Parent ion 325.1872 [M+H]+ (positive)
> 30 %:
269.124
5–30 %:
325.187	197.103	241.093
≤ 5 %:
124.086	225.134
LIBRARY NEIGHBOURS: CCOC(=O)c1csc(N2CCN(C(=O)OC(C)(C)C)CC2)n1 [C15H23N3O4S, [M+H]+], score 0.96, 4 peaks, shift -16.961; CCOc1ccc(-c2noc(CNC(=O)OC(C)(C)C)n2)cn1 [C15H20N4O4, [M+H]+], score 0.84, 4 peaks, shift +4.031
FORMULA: C15H24N4O4
FRAGMENTS: 269.124 C11H17N4O4+; 241.093 C9H13N4O4+; 197.103 C8H13N4O2+; 124.086 C6H10N3+
RDBE: 6
GROUPS: carbamate; pyrazole
SMILES: CCOC(=O)n1nc(N)c2c1C(C)(C)N(C(=O)OC(C)(C)C)C2
INSTRUMENT: Orbitrap ID-X
COLLISION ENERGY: NCE 20
